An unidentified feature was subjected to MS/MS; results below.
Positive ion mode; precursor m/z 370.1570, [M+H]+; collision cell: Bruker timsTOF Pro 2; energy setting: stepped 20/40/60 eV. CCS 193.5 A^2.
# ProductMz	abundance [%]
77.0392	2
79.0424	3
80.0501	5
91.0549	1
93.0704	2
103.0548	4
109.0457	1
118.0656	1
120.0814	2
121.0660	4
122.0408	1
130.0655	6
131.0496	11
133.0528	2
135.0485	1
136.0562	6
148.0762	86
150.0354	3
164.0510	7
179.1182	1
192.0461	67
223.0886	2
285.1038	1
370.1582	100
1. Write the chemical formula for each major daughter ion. 192.0461 C10H7FNO2+; 164.0510 C9H7FNO+; 148.0762 C9H10NO+; 131.0496 C9H7O+; 130.0655 C9H8N+
2. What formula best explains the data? C20H20FN3O3
3. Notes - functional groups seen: amide; lactam; benzene ring; pyridine; aryl fluoride
4. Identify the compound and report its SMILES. CN(C(=O)c1cc2c(cc1F)NC(=O)CC2)C1CCOC1c1cccnc1
